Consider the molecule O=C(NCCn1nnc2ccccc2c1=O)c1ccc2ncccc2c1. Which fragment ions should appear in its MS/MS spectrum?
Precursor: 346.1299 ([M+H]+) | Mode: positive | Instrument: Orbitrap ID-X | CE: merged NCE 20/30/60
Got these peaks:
strong (>30%): 129.0571 [C9H7N+] 146.0599 156.0443 [C10H6NO+] 198.1026 199.0866 [C12H11N2O+] 242.0926 346.1296 [C19H16N5O2+]
medium (5-30%): 128.0493 [C9H6N+] 130.0650 [C9H8N+] 161.0470 173.0711 [C10H9N2O+]
weak (<5%): 174.0551
